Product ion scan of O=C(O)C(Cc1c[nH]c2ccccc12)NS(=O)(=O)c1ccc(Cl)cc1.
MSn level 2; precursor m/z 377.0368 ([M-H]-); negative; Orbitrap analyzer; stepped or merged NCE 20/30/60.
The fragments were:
strong (above 30% of base peak):
174.962 [C6H4ClO2S-]
medium (5-30%):
377.035 [C17H14ClN2O4S-] 189.973 [C6H5ClNO2S-] 111.000 [C6H4Cl-] 186.055 142.065 [C10H8N-] 126.011
weak (below 5%):
126.995
